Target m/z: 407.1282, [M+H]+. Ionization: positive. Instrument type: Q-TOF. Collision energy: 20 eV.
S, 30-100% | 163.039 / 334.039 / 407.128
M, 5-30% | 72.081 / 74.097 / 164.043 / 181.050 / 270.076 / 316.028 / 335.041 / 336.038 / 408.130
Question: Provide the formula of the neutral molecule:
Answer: C19H22N2O6S
Question: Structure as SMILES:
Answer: CCN(CC)S(=O)(=O)c1ccc(O)c(NC(=O)c2cccc3c2OCCO3)c1
Question: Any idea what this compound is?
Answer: N-[5-(diethylsulfamoyl)-2-hydroxyphenyl]-2,3-dihydro-1,4-benzodioxine-5-carboxamide
